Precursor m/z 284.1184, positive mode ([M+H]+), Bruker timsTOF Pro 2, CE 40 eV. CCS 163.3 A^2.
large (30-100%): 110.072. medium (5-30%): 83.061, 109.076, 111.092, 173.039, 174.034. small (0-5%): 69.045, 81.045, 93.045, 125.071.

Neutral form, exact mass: 283.1103
Formula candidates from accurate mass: C9H22N3O3PS (-2.9 ppm), C11H17N5O2S (+2.9 ppm), C10H19ClFN3O3 (+4.3 ppm), C13H18ClN3O2 (+8.4 ppm); 22 CHNOPSFCl formulas within 10 ppm
MolecularFormula: C11H17N5O2S
Major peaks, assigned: 111.092 C6H11N2+, 110.072 C5H8N3+, 83.061 C4H7N2+
Loss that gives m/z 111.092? C5H7N3O2S
In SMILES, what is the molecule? Cc1cc(NS(=O)(=O)c2c(C)nn(C)c2C)n(C)n1
